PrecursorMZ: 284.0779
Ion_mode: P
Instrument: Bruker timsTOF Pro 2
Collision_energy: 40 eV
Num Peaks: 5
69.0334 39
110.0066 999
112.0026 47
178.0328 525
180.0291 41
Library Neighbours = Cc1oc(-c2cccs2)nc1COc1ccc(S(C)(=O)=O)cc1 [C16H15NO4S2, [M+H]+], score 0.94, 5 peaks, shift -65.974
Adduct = [M+H]+
Formula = C13H17NO2S2
Name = 4-[(butane-1-sulfinyl)methyl]-5-methyl-2-(thiophen-3-yl)-1,3-oxazole
Smiles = CCCCS(=O)Cc1nc(-c2ccsc2)oc1C
